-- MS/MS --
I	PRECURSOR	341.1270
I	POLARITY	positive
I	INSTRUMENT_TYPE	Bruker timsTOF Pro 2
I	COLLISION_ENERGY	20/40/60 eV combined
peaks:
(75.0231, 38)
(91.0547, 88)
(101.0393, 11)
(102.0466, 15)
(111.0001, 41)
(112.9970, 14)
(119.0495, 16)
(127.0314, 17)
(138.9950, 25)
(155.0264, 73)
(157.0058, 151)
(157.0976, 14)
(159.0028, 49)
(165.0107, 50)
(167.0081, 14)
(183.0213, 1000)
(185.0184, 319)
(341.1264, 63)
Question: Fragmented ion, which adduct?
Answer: [M+H]+
Question: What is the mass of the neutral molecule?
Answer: 340.1190
Question: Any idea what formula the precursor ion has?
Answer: C16H22ClN2O4+
Question: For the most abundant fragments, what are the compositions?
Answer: 183.0213 C9H8ClO2+, 165.0107 C9H6ClO+, 157.0058 C7H6ClO2+, 155.0264 C8H8ClO+, 91.0547 C7H7+
Question: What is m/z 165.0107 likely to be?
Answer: C9H6ClO+
Question: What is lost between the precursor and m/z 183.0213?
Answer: C7H14N2O2
Question: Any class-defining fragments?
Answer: 91.0547 = benzyl/tropylium
Question: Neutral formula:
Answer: C16H21ClN2O4
Question: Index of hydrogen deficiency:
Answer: 7
Question: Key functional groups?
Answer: amide; tertiary amine; benzene ring; aryl chloride
Question: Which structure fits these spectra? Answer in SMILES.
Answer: NC(=O)CN(Cc1cc(Cl)c2c(c1)OCCO2)CC1CCCO1
